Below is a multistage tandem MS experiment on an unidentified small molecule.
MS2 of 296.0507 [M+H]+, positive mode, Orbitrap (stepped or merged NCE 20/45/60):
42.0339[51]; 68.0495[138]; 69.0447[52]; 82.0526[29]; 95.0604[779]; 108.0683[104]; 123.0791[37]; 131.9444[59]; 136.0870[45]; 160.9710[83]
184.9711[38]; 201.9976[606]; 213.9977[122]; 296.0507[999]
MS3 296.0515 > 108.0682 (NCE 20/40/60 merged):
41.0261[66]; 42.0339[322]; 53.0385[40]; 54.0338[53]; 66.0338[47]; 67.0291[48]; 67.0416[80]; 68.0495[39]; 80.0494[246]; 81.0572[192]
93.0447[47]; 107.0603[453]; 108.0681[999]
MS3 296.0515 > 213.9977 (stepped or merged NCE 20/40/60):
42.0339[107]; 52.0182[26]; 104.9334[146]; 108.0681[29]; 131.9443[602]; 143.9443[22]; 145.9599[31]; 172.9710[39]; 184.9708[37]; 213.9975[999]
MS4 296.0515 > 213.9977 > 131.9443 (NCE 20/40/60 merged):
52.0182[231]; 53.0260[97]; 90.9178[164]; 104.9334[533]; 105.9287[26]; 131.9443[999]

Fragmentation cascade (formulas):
C11H15BrN5+ -(C5H7BrN3)-> C6H8N2+
C11H15BrN5+ -(C4H6N2)-> C7H9BrN3+
{"formula": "C11H14BrN5", "smiles": "Cc1nc(C)c(Br)c(NCCc2ccn[nH]2)n1"}
